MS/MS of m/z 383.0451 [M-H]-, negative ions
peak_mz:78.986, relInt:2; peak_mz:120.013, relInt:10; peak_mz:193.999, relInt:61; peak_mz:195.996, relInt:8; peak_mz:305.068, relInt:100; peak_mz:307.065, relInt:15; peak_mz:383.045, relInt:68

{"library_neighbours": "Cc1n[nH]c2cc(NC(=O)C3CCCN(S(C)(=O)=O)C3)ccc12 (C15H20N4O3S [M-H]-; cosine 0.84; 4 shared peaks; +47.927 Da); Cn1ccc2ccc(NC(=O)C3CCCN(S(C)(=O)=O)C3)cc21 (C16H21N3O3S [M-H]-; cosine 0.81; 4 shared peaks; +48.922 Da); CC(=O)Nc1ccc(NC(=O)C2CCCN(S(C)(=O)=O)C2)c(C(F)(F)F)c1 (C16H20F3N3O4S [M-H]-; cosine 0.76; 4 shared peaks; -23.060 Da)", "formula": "C14H16ClF3N2O3S", "fragments": "305.068 C13H13ClF3N2O-; 193.999 C7H4ClF3N-; 120.013 C3H6NO2S-", "smiles": "CS(=O)(=O)N1CCCC(C(=O)Nc2ccc(Cl)c(C(F)(F)F)c2)C1", "name": "N-[4-chloro-3-(trifluoromethyl)phenyl]-1-methanesulfonylpiperidine-3-carboxamide", "instrument": "Bruker timsTOF Pro 2", "collision_energy": "stepped 20/40/60 eV", "ccs": "180.2"}
